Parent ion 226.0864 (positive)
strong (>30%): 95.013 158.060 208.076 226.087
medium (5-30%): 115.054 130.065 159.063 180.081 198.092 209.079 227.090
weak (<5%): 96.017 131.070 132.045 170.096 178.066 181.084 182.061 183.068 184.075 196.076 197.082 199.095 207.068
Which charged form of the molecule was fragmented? [M+H-NH3]+. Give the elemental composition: C14H14N2O2. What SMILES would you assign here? NC1CCN(C(=O)c2ccco2)c2ccccc21. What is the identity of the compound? 1-(furan-2-carbonyl)-1,2,3,4-tetrahydroquinolin-4-amine. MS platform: Bruker timsTOF Pro 2. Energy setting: 20 eV. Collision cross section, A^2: 144.8.
